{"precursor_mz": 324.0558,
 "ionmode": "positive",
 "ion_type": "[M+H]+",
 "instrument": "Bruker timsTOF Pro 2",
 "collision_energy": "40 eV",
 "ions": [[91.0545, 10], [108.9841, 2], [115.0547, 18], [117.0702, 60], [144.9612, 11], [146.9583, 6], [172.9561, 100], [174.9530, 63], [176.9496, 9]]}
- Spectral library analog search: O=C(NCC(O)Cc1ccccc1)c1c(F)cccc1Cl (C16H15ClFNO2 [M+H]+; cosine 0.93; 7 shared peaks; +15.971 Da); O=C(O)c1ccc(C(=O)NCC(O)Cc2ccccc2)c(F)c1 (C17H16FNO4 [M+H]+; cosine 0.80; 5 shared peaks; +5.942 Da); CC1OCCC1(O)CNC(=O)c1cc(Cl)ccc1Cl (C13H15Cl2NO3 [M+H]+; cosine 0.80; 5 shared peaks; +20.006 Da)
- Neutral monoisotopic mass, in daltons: 323.0480
- Which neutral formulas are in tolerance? C16H15Cl2NO2 (+1.7 ppm), C20H6FN3O (-3.0 ppm), C9H16F3NO4S2 (+3.8 ppm), C8H12ClFN7O2P (+7.0 ppm), C12H15F2NO3S2 (+7.4 ppm); 85 CHNOPSFCl formulas within 10 ppm
- Formula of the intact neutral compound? C16H15Cl2NO2
- Formula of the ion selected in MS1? C16H16Cl2NO2+
- Fragment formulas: 172.9561 C7H3Cl2O+; 144.9612 C6H3Cl2+; 117.0702 C9H9+; 115.0547 C9H7+; 91.0545 C7H7+
- Diagnostic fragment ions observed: 91.0545 = benzyl/tropylium
- Compute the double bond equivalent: 9
- Which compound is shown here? 2,6-dichloro-N-(2-hydroxy-3-phenylpropyl)benzamide
- Report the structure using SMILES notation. O=C(NCC(O)Cc1ccccc1)c1c(Cl)cccc1Cl
